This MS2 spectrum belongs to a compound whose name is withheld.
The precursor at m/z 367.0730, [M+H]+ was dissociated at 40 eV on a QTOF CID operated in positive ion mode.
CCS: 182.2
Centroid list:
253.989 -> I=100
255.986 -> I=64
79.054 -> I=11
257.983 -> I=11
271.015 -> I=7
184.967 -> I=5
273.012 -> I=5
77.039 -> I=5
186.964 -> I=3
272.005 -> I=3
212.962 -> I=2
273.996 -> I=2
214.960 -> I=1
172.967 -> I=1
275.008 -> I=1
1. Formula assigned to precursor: C16H17Cl2N4O2+
2. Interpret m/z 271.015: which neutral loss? C6H8O
3. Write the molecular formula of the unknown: C16H16Cl2N4O2
4. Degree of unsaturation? 10
5. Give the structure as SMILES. Cc1nc(C(=O)NC2C=CC(CO)C2)nn1-c1c(Cl)cccc1Cl
